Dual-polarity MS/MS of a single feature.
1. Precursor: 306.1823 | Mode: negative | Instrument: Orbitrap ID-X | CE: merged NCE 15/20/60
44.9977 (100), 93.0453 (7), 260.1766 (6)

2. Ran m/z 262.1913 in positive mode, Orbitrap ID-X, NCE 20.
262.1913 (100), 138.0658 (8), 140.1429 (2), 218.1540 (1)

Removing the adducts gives 261.1841 from 306.1823 as [M+HCOO]-; 261.1840 from 262.1913 as [M+H]+.
FORMULA: C15H23N3O
FRAGMENTS: from the [M+H]+ precursor, 138.0658 C6H8N3O+
SMILES: C(=O)(Cc1cncnc1)NC(CC)C1CCCCC1
NAME: N-(1-cyclohexylpropyl)-2-(pyrimidin-5-yl)acetamide
